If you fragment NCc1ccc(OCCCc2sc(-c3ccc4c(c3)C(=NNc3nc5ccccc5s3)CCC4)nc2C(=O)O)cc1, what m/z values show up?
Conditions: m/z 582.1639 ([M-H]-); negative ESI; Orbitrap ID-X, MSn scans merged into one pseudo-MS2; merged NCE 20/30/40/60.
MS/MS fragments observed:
mz,intensity,formula
148.0098,100,C7H4N2S-
317.0851,99,
149.0177,17,C7H5N2S-
134.0067,11,C7H4NS-
122.0610,11,C7H8NO-
538.1719,10,C30H28N5OS2-
415.1038,7,
123.0450,5,
